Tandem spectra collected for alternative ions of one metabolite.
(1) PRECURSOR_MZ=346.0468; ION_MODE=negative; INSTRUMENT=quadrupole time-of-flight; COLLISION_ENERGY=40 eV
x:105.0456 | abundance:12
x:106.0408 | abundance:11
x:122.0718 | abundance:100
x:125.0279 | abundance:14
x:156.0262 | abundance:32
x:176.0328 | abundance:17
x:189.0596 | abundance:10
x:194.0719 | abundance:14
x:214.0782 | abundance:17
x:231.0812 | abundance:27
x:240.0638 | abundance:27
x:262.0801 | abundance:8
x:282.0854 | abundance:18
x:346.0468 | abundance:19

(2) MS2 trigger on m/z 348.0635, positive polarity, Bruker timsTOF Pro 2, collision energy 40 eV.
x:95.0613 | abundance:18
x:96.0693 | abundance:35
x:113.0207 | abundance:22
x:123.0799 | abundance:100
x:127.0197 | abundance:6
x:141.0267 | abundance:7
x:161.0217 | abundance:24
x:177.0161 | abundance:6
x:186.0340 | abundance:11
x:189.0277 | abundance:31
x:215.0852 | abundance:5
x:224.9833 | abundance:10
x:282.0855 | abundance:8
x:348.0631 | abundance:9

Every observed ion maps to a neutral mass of 347.0541 from 346.0468 as [M-H]-, 347.0562 from 348.0635 as [M+H]+.
Deduce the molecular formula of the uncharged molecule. C13H12F3N3O3S. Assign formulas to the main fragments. from the [M-H]- precursor, 122.0718 C6H8N3-, 106.0408 C5H4N3-, 105.0456 C6H5N2-. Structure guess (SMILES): Cc1cc(C)nc(NS(=O)(=O)c2ccc(OC(F)F)c(F)c2)n1.
